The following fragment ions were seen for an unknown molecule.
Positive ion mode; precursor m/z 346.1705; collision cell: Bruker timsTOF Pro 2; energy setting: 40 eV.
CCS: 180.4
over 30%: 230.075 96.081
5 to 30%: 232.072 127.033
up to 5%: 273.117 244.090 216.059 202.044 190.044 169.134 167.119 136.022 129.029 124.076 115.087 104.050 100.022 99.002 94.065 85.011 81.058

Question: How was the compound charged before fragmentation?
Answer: [M+H]+
Question: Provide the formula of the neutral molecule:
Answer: C17H23N5OS
Question: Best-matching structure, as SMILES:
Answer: CN(C)C(=O)CN1CCC(Nc2nc(-c3ccccc3)ns2)CC1
